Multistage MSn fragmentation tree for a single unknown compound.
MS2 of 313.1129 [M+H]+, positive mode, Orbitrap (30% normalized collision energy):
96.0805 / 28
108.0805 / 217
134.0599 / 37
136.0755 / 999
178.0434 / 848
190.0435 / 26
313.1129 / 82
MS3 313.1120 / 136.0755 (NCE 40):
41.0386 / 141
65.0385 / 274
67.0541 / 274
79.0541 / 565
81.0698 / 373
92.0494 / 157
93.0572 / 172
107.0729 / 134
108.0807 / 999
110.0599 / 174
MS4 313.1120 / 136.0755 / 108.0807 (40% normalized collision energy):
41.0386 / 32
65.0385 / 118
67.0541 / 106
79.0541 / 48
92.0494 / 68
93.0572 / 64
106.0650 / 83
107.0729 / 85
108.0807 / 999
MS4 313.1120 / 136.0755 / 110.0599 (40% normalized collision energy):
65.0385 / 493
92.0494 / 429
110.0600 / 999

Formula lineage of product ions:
C16H17N4OS+, minus C8H7N3S gives C8H10NO+, minus CO gives C7H10N+
C16H17N4OS+, minus C8H7N3S gives C8H10NO+, minus C2H2 gives C6H8NO+
Molecular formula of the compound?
C16H16N4OS
2D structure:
Cc1ccc(C)n1CC(=O)Nc1nc(-c2ccccn2)cs1
